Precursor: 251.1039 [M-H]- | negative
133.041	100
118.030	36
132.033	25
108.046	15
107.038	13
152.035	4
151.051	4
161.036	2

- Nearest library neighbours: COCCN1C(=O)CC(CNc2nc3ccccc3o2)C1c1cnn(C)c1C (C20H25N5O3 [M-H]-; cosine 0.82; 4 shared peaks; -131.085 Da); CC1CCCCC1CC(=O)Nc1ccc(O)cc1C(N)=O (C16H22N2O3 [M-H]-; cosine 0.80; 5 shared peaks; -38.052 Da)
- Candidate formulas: C12H16N2O4 (+0.7 ppm), C7H17ClN6O2 (+4.1 ppm), C11H21ClO4 (-6.6 ppm), C10H21FN2S2 (-7.3 ppm); 14 CHNOPSFCl formulas within 10 ppm
- What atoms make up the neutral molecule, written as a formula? C12H16N2O4
- Give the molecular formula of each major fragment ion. 151.051 C7H7N2O2-; 133.041 C7H5N2O-; 132.033 C7H4N2O-; 118.030 C7H4NO-; 108.046 C6H6NO-; 107.038 C6H5NO-
- Which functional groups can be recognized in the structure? amide; phenol; alcohol; benzene ring
- Structural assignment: CC(C)C(O)C(=O)Nc1ccc(O)cc1C(N)=O
- MS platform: Bruker timsTOF Pro 2
- CE: 40 eV
- CCS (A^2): 155.6
